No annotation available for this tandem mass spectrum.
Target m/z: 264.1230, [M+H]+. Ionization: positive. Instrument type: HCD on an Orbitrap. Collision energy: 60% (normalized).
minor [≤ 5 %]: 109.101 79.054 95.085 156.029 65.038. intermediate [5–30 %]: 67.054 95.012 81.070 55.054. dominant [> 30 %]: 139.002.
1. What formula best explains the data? C14H17NO4
2. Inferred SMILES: O=C(O)c1ccc(C(=O)N2CC3CCCCC3C2)o1
